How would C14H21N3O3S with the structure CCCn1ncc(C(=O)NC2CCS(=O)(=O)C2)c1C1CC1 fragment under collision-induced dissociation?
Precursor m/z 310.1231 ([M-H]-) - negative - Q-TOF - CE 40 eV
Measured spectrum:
1) 78.987 (rel. 100) = CH3O2S-
2) 63.964 (rel. 50) = O2S-
3) 149.108 (rel. 40) = C9H13N2-
4) 107.062 (rel. 16) = C6H7N2-
5) 218.129 (rel. 6) = C12H16N3O-
6) 192.114 (rel. 3) = C10H14N3O-
7) 117.000 (rel. 3)
8) 246.160 (rel. 2) = C14H20N3O-
